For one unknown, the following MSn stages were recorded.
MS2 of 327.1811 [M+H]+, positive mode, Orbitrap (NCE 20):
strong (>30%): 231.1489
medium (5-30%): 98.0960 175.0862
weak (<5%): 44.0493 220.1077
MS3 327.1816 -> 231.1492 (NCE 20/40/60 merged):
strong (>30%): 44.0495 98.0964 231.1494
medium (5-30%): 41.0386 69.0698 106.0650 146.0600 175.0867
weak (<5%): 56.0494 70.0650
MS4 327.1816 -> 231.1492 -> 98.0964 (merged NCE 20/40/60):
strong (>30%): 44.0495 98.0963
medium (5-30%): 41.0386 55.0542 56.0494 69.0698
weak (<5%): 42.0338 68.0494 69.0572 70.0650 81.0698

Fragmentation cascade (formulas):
C18H23N4O2+ -(C4H4N2O)-> C14H19N2O+ -(C8H7NO)-> C6H12N+
1. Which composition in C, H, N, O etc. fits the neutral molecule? C18H22N4O2
2. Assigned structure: c1(OCC2CCCN(C(=O)Nc3ccc(C)cc3)C2)ncccn1
